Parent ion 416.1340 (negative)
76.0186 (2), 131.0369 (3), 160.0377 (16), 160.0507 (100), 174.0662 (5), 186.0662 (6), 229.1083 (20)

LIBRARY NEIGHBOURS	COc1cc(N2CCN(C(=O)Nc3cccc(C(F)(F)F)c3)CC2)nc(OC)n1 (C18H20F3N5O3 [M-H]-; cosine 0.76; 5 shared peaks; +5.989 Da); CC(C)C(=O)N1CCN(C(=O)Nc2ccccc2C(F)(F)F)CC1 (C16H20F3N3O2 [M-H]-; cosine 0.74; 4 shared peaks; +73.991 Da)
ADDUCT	[M-H]-
FORMULA	C20H18F3N5O2
FRAGMENTS	160.0377 C7H5F3N-
SMILES	C1CN(c2ccc(-c3ccco3)nn2)CCN1C(=O)Nc1ccc(C(F)(F)F)cc1
INSTRUMENT	Orbitrap ID-X
COLLISION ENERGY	60% (normalized)
